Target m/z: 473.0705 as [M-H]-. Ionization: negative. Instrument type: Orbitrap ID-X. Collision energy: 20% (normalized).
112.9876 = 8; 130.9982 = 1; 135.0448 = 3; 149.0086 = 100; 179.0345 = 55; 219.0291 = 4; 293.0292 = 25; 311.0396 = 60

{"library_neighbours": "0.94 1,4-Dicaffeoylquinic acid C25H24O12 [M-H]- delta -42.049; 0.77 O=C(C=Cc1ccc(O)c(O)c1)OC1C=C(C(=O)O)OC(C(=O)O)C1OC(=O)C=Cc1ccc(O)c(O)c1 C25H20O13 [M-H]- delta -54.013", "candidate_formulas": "C24H20F2O4S2 (+1.4 ppm), C17H25Cl2FN2O6S (-3.5 ppm), C22H18O12 (-4.3 ppm), C23H23Cl2F3OS (-4.4 ppm); 235 CHNOPSFCl formulas within 5 ppm", "formula": "C22H18O12", "fragments": "311.0396 C13H11O9-, 293.0292 C13H9O8-, 219.0291 C11H7O5-, 179.0345 C9H7O4-, 149.0086 C4H5O6-, 135.0448 C8H7O2-, 112.9876 C4HO4-", "class": "Organic acids and derivatives > Carboxylic acids and derivatives > Tetracarboxylic acids and derivatives", "np_class": "Shikimates and Phenylpropanoids / Phenylpropanoids (C6-C3) / Cinnamic acids and derivatives", "groups": "carboxylic acid; ester; phenol; benzene ring", "name": "Chicoric acid", "smiles": "O=C(C=Cc1ccc(O)c(O)c1)OC(C(=O)O)C(OC(=O)C=Cc1ccc(O)c(O)c1)C(=O)O", "reported_from": "Echinacea purpurea, Echinacea pallida, Echinacea angustifolia, Cichorium intybus and others"}
